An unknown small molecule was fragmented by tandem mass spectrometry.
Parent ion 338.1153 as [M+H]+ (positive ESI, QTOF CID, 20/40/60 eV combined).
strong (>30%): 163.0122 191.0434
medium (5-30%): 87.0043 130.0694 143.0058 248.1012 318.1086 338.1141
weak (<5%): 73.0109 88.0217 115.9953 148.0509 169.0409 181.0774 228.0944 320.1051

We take [M+H]+, so the intact neutral weighs 338.1153 - 1.0073 = 337.1080 Da.
Accurate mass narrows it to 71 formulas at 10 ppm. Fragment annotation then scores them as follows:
C15H22ClF2NOS +0.5 ppm, 100%
C14H22F2NO2PS +1.0 ppm, 99%
C13H18F3N3O2S +2.5 ppm, 100%
C13H21F2N3OS2 -4.1 ppm, 95%
C16H17F2N3OS +5.9 ppm, 100%
Coverage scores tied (C13H18F3N3O2S, C16H17F2N3OS); formula set to C13H18F3N3O2S (+2.5 ppm, RDBE 5).
Sub-formulas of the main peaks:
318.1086 C13H18F2N3O2S+, loss of hydrogen fluoride (FH)
248.1012 C10H13F3N3O+, loss of C3H6OS
191.0434 C7H6F3N2O+, loss of C6H13NOS
163.0122 C5H2F3N2O+, loss of C8H17NOS
130.0694 C6H12NS+, loss of C7H7F3N2O2
Substructure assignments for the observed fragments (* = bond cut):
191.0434 *C(=O)c1cn(CC)nc1C(F)(F)F
163.0122 *C(=O)c1cn(*)nc1C(F)(F)F
It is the C13H18F3N3O2S compound drawn as CCn1cc(C(=O)N2CC(C)S(=O)C(C)C2)c(C(F)(F)F)n1.
